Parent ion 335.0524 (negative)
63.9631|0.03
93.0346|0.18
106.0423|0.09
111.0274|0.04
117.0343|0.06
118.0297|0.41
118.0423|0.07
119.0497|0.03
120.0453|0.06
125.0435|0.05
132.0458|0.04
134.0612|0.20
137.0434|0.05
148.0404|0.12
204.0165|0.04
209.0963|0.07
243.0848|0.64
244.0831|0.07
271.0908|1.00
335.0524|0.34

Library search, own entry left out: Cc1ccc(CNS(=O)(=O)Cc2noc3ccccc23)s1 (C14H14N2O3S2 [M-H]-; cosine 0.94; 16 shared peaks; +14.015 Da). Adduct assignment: [M-H]-. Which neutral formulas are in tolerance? C15H16N2O3S2 (-1.7 ppm), C13H13N4O5P (-8.0 ppm), C9H14FN6O3PS (+8.0 ppm); 114 CHNOPSFCl formulas within 10 ppm. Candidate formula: C15H16N2O3S2. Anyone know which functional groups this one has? sulfonamide, benzene ring, thiophene. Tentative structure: O=S(=O)(Cc1noc2ccccc12)NCc1sccc1CC. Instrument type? Bruker timsTOF Pro 2. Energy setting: stepped 20/40/60 eV. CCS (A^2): 174.9.
